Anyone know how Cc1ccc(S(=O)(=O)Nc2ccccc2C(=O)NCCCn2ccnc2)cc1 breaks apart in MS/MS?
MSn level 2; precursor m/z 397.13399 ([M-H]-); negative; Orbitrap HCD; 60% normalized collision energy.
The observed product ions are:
dominant (>30%): 67.02952 [C3H3N2-], 182.09644, 246.05828 [C13H12NO2S-], 92.04990 [C6H6N-]. intermediate (5-30%): 155.01641 [C7H7O2S-], 91.04208 [C6H5N-], 180.08101, 161.07119 [C9H9N2O-], 397.13355 [C20H21N4O3S-], 107.04956 [C7H7O-], 155.00397, 154.00878.
